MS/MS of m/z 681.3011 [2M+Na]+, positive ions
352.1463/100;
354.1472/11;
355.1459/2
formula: C18H23N3OS
instrument: Bruker timsTOF Pro 2
collision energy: 20 eV
ccs: 264.7
